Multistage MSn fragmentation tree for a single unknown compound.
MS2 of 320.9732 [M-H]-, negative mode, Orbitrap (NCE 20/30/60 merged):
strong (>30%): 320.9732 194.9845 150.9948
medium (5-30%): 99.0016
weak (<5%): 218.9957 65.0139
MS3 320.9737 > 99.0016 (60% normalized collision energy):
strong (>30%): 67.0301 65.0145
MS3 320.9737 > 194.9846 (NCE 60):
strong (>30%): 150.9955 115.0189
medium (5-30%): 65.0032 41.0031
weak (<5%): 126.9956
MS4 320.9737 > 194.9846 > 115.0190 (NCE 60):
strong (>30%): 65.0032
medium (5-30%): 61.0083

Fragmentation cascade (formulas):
C13H6ClN2O4S- -(C10H3ClO4)-> C3H3N2S-
C13H6ClN2O4S- -(C4H2N2OS)-> C9H4ClO3- -(CHClO2)-> C8H3O-
FORMULA	C13H7ClN2O4S
SMILES	O=C(Nc1nccs1)c1c(O)c2cc(Cl)ccc2oc1=O
